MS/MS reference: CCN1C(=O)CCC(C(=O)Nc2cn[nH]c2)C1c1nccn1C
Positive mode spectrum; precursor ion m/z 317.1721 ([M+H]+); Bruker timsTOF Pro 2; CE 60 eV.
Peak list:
133.076 : 100 [C8H9N2+]
121.077 : 51 [C7H9N2+]
83.060 : 39 [C4H7N2+]
135.092 : 39 [C8H11N2+]
95.061 : 32 [C5H7N2+]
98.060 : 30 [C5H8NO+]
120.068 : 21 [C7H8N2+]
82.040 : 19 [C3H4N3+]
161.071 : 18 [C9H9N2O+]
80.049 : 18 [C5H6N+]
119.060 : 18 [C7H7N2+]
118.054 : 15 [C7H6N2+]
126.092 : 12 [C7H12NO+]
84.081 : 11 [C5H10N+]
107.061 : 9 [C6H7N2+]
96.068 : 9 [C5H8N2+]
